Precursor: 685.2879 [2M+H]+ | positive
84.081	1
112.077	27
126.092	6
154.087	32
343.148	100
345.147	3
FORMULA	C19H22N2O2S
FRAGMENTS	154.087 C8H12NO2+, 126.092 C7H12NO+, 112.077 C6H10NO+
RDBE	10
SMILES	CC(=O)N1CCC(C(=O)Nc2cccc(-c3sccc3C)c2)CC1
INSTRUMENT	Bruker timsTOF Pro 2
COLLISION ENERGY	40 eV
CCS	246.6
